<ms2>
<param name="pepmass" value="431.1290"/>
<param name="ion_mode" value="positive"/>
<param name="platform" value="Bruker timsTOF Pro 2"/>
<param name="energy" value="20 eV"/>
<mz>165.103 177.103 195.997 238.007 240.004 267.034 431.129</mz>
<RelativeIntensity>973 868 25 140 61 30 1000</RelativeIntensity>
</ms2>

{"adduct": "[M+H]+", "formula": "C21H20ClFN4O3", "groups": "amide, benzene ring, pyridine, morpholine, aryl fluoride, aryl chloride", "smiles": "Cc1onc(-c2c(F)cccc2Cl)c1C(=O)NCc1cccnc1N1CCOCC1"}
